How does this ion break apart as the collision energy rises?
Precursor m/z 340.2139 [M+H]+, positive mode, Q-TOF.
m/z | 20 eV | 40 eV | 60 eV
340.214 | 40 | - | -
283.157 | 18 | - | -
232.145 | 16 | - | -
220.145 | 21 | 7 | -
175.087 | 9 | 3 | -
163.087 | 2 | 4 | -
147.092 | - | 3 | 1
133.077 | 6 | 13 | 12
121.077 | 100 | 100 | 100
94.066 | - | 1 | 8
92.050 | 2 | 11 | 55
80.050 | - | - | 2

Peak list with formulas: 283.157 C16H19N4O+, 232.145 C13H18N3O+, 220.145 C12H18N3O+, 133.077 C8H9N2+, 121.077 C7H9N2+, 92.050 C6H6N+
So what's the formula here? C19H25N5O
Structure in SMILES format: Cc1ccnc(NCC2CCC(=O)N(C3CC3)C2c2cnn(C)c2)c1
